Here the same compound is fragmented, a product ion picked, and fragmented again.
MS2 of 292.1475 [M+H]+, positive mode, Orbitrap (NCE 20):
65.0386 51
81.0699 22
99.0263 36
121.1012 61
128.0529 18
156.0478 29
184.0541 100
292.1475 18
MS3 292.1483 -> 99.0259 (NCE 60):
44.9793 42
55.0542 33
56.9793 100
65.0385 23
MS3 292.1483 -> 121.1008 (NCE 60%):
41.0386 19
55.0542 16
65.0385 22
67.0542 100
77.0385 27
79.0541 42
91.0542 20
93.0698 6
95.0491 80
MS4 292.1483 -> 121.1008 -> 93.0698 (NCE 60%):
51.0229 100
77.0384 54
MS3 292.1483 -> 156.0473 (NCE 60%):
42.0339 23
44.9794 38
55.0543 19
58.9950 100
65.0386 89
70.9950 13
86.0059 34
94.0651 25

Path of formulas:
C15H22N3OS+ -(C6H9N3OS)-> C9H13+ -(C2H4)-> C7H9+
Proposed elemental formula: C15H21N3OS. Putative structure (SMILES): O=C(c1csnn1)N(CCC1CC2CCC1C2)C1CC1.
